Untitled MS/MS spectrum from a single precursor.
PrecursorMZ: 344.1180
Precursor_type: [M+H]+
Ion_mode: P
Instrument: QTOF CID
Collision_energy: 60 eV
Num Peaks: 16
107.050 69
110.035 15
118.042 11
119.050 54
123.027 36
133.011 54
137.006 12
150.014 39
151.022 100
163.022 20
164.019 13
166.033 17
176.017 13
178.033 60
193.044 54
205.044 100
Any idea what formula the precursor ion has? C16H18N5O2S+
Assign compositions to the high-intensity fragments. 205.044 C10H9N2OS+, 193.044 C9H9N2OS+, 178.033 C9H8NOS+, 176.017 C9H6NOS+, 119.050 C8H7O+, 110.035 C4H4N3O+
Proposed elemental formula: C16H17N5O2S
Top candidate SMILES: CC(C)Oc1ccc(-c2csc(NC(=O)Cn3cncn3)n2)cc1
